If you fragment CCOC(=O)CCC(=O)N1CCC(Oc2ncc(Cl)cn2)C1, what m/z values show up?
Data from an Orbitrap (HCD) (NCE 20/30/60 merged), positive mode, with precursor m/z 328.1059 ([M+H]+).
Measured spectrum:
Big peaks, over 30%: 70.065 [C4H8N+],152.071 [C8H10NO2+],282.064 [C12H13ClN3O3+]
Mid-size peaks, 5 to 30%: 55.018 [C3H3O+],73.028 [C3H5O2+],101.023 [C4H5O3+],124.076 [C7H10NO+],129.055 [C6H9O3+],131.001 [C4H4ClN2O+],200.059 [C8H11ClN3O+],328.106 [C14H19ClN3O4+]
Small peaks, up to 5%: 81.070,96.044 [C5H6NO+],96.081 [C6H10N+]
